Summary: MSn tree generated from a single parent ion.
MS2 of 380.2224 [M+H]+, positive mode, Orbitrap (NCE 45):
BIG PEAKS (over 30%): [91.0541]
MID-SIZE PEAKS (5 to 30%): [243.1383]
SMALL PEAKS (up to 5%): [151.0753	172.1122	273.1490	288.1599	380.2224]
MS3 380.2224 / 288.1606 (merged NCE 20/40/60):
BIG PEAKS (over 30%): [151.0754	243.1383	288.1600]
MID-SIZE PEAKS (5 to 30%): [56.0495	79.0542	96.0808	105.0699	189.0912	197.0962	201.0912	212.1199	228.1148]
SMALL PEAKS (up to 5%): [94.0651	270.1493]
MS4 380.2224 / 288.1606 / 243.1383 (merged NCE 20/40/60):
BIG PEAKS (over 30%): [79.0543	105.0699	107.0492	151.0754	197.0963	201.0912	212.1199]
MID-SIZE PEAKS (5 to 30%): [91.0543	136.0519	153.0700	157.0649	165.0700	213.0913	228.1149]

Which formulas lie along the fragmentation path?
C24H30NO3+, minus C7H8 gives C17H22NO3+, minus CH3NO gives C16H19O2+
What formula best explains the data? C24H29NO3. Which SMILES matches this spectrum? c1(OC)cc2c(cc1OC)CC(CC1CCN(Cc3ccccc3)CC1)C2=O. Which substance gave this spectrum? donepezil.
